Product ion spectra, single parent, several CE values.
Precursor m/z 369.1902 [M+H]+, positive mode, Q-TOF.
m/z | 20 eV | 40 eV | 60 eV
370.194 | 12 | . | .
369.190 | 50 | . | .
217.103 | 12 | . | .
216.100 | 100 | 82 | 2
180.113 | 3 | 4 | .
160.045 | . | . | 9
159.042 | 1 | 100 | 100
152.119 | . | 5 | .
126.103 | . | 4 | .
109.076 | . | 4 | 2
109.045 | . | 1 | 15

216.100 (C11H13F3N+) rules the low-energy spectrum, and 159.042 (C8H6F3+) rules the high-energy one.
Assigned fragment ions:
216.100 C11H13F3N+, 159.042 C8H6F3+, 109.045 C7H6F+
Write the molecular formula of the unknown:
C18H23F3N4O
Write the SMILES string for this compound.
Cc1nn(C)c(C)c1NC(=O)C(C)N(C)Cc1ccc(C(F)(F)F)cc1
